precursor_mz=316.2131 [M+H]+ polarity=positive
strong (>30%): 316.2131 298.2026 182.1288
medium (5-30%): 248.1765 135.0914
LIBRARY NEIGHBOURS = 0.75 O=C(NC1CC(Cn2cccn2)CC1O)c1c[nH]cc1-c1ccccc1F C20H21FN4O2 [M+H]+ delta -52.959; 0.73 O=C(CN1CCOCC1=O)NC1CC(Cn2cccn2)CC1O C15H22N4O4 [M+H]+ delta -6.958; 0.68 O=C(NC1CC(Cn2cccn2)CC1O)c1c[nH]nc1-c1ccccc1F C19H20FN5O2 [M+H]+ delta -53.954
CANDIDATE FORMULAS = C17H25N5O (-0.3 ppm), C9H27ClFN9 (-1.2 ppm), C12H25F4N5 (+3.9 ppm), C14H26FN5O2 (-3.9 ppm), C16H29NO5 (+4.0 ppm); 6 CHNOPSFCl formulas within 5 ppm
FORMULA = C17H25N5O
NEUTRAL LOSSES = H2O (water) to 298.2026
GROUPS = alcohol, secondary amine, pyrazole
SMILES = OC1CC(Cn2cccn2)CC1NCc1cc(C2CCC2)[nH]n1
INSTRUMENT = Orbitrap ID-X
COLLISION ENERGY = NCE 20
